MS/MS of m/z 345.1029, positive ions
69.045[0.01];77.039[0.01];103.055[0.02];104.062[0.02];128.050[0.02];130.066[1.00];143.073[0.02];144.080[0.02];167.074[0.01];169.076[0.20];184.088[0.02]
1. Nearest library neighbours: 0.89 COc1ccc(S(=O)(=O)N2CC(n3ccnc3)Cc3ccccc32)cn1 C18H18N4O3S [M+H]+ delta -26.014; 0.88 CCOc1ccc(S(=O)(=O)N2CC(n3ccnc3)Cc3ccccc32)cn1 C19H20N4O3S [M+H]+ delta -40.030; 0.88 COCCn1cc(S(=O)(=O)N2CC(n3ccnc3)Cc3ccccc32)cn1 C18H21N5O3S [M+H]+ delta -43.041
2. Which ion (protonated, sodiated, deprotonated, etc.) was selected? [M+H]+
3. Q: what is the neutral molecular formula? C16H16N4O3S
4. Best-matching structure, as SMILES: O=S(=O)(Cc1ccon1)N1CC(n2ccnc2)Cc2ccccc21
5. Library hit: 3-(1H-imidazol-1-yl)-1-[(1,2-oxazol-3-yl)methanesulfonyl]-1,2,3,4-tetrahydroquinoline
6. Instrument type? Bruker timsTOF Pro 2
7. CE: 60 eV
